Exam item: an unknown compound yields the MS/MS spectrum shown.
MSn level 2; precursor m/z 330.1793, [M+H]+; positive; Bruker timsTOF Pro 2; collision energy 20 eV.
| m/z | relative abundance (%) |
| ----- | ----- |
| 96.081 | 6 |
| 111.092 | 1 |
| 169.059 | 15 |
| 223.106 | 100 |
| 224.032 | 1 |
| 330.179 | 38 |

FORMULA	C16H22F3N3O
SMILES	Cc1ccc(NC2CCN(CC(=O)NCC(F)(F)F)CC2)cc1
